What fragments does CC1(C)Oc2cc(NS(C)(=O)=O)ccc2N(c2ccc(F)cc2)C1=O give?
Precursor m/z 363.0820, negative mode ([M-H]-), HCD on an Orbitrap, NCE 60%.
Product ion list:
63.9620 17 <O2S-> / 65.9981 12 / 76.9698 39 <CHO2S-> / 78.9855 20 <CH3O2S-> / 91.0297 38 / 106.0659 6 / 110.0408 7 <C6H5FN-> / 147.0686 21 <C9H9NO-> / 148.0764 100 <C9H10NO-> / 187.0671 10 <C11H8FN2-> / 213.0464 20 / 214.0542 12 <C9H12NO3S-> / 215.0619 96 / 226.0538 11 <C10H12NO3S-> / 269.0722 5 <C15H10FN2O2-> / 293.0392 21
